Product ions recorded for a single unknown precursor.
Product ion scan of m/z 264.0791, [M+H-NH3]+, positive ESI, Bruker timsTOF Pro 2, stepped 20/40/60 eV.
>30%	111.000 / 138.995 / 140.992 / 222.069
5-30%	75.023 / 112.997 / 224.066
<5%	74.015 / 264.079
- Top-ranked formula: C14H17ClN2O2
- Which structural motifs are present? amide, benzene ring, piperidine, aryl chloride
- Give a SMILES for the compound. NC(=O)CC1CCCCN1C(=O)c1cccc(Cl)c1
